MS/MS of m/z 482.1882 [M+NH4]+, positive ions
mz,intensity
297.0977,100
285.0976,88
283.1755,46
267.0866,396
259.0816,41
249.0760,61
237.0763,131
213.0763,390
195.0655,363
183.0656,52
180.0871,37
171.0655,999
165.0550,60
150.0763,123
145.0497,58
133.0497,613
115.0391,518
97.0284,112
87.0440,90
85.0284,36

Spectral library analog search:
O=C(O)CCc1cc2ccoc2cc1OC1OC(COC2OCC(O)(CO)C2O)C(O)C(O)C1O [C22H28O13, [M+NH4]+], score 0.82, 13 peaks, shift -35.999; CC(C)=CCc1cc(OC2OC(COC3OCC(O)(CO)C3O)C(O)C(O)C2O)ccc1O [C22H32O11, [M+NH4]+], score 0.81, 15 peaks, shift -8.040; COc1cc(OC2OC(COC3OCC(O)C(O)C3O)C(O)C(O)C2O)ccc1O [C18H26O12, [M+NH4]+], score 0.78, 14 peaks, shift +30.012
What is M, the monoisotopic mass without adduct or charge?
464.1530
Chemical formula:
C19H28O13
Give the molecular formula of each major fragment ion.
267.0866 C13H15O6+; 237.0763 C12H13O5+; 213.0763 C10H13O5+; 195.0655 C10H11O4+; 171.0655 C8H11O4+; 133.0497 C5H9O4+; 115.0391 C5H7O3+; 97.0284 C5H5O2+
Enter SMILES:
C(O)C1(O)COC(OCC2OC(Oc3cc(OC)c(O)c(OC)c3)C(O)C(O)C2O)C1O
Instrument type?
Orbitrap ID-X
Which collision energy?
NCE 20%
